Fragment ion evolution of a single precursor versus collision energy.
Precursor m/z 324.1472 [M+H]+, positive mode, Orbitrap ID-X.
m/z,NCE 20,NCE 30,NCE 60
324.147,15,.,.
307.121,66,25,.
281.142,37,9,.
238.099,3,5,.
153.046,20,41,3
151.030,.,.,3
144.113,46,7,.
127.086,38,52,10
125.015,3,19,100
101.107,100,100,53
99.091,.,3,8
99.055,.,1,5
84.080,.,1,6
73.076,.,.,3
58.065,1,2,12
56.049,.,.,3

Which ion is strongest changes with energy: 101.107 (C5H13N2+) at the low end, 125.015 (C7H6Cl+) at the high end.
{"fragments": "307.121 C16H20ClN2O2+; 281.142 C15H22ClN2O+; 153.046 C9H10Cl+; 144.113 C6H14N3O+; 127.086 C6H11N2O+; 125.015 C7H6Cl+; 101.107 C5H13N2+; 58.065 C3H8N+", "formula": "C16H22ClN3O2", "smiles": "CC(Cc1cccc(Cl)c1)C(=O)N1CCCN(C(N)=O)CC1"}
